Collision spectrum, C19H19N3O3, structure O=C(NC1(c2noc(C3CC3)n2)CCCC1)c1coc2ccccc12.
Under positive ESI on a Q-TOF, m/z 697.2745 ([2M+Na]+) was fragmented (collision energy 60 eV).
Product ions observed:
133.0663,61|145.0286,105 [C9H5O2+]|250.0847,30 [C14H13NNaO2+]|360.1324,1000 [C19H19N3NaO3+]
